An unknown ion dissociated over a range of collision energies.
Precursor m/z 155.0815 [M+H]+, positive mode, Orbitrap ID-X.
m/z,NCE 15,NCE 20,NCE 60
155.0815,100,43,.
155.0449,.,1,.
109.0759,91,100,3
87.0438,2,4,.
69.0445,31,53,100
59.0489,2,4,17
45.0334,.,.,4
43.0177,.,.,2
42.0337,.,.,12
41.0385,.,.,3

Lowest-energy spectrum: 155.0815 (C7H11N2O2+) on top. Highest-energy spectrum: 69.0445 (C3H5N2+) on top.
Key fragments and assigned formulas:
109.0759 C6H9N2+, 69.0445 C3H5N2+, 59.0489 C3H7O+
Determine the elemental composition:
C7H10N2O2
Any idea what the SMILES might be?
CC(C)(C(=O)O)n1cccn1
